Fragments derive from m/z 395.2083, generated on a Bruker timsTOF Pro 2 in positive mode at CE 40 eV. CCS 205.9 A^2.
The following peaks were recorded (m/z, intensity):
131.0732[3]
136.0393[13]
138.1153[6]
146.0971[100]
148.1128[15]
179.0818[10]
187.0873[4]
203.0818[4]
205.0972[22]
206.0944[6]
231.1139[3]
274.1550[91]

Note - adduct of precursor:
[M+H]+
Which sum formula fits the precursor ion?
C22H27N4O3+
Label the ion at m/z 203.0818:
C11H11N2O2+
For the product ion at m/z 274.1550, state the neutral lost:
C7H7NO
Composition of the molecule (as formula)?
C22H26N4O3
Unsaturation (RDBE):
12
Elucidated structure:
Cn1ccc(C(=O)N2CCN(C3CCCN(c4ccccc4)C3=O)CC2)cc1=O
